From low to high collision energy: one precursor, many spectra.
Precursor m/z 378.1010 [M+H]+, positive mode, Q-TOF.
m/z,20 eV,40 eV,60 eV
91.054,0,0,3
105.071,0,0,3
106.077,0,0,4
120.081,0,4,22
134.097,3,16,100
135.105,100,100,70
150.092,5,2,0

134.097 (C9H12N+) becomes the base peak at high energy, while 135.105 (C9H13N+) holds that role at low energy.
Question: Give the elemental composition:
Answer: C18H19NO6S
Question: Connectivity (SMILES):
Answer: c1(N(C)S(=O)(=O)c2cc3c(c(C(=O)O)c2)OCCO3)cc(C)cc(C)c1
